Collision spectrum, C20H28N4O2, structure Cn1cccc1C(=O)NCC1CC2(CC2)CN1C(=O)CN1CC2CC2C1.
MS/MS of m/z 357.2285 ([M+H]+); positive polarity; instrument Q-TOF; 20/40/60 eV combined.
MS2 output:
(96.0815 999)
(357.2292 647)
(276.1709 68)
(108.0450 68)
Ion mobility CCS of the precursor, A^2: 183.7
